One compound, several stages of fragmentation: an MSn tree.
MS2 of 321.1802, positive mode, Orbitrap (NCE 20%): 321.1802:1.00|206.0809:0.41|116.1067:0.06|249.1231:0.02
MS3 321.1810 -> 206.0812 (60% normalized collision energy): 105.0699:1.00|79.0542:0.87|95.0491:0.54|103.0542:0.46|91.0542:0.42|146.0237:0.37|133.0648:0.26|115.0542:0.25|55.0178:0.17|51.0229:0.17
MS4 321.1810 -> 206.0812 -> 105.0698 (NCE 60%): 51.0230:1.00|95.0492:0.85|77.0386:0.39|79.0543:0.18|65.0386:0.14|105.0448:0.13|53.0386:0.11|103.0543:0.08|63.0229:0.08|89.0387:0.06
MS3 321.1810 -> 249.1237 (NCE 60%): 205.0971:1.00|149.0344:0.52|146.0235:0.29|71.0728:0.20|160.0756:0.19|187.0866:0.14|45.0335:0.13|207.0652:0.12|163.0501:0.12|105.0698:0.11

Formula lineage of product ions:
C17H25N2O4+ -(C6H13NO)-> C11H12NO3+ -(C3H3NO3)-> C8H9+
C17H25N2O4+ -(C4H8O)-> C13H17N2O3+
Q: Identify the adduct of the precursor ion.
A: [M+H]+
Q: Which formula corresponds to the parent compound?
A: C17H24N2O4
Q: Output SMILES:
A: c12occ(C(=O)N3CCOCCC3C)c1C(=O)NCC(C)(C)C2
